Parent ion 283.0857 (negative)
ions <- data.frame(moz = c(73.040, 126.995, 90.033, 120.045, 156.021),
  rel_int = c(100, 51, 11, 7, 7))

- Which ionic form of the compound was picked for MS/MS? [M-H]-
- From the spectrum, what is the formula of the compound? C13H17ClN2O3
- Proposed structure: CCOc1cc(Cl)ccc1CNC(=O)CNC(C)=O
- Identify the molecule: N-[(4-chloro-2-ethoxyphenyl)methyl]-2-acetamidoacetamide
- Instrument: Bruker timsTOF Pro 2
- Which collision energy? 60 eV
- Collision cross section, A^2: 168.8
